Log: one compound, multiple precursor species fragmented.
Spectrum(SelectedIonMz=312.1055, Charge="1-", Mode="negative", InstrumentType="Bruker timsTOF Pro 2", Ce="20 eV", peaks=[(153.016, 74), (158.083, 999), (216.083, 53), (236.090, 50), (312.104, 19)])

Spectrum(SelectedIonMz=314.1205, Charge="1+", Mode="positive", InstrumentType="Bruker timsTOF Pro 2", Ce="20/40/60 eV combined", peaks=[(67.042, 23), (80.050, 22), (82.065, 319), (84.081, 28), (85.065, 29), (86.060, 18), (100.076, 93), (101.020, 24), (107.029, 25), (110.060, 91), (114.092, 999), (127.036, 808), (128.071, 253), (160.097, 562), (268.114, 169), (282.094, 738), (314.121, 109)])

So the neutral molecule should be 313.1128 from 312.1055 as [M-H]-, 313.1132 from 314.1205 as [M+H]+.
Provide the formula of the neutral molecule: C15H17F2NO4
Q: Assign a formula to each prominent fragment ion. from the [M-H]- precursor, 236.090 C13H12F2NO-; 216.083 C13H11FNO-; 158.083 C7H12NO3-; 153.016 C8H3F2O-
Inferred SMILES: COCC1(C(=O)O)CCCN1C(=O)Cc1c(F)cccc1F
